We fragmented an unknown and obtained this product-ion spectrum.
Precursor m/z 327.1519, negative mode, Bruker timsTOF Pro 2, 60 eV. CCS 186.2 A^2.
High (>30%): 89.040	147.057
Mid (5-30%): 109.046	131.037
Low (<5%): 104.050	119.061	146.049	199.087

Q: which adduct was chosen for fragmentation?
[M-H]-
Monoisotopic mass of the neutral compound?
328.1587
What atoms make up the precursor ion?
C19H20FN2O2-
Write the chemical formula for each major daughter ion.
131.037 C8H5NO-; 119.061 C7H7N2-; 109.046 C7H6F-; 89.040 C7H5-
Note: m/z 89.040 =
C7H5-
Anyone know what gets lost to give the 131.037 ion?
C11H15FNO
Composition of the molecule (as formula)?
C19H21FN2O2
What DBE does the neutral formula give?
10
Annotated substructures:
amide; benzene ring; aryl fluoride
Inferred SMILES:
CCCC(=O)Nc1cccc(NC(=O)c2cccc(C)c2F)c1C
